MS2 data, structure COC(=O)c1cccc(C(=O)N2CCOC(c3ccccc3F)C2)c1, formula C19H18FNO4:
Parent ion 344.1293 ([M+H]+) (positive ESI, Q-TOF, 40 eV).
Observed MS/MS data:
**+++ [>30%]** 135.0444 [C8H7O2+] 163.0396
**++ [5-30%]** 103.0182 [C7H3O+]
**+ [<5%]** 107.0494 [C7H7O+] 120.0212 184.0690 197.0767 207.0659 [C11H11O4+]
Collision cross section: 180.5
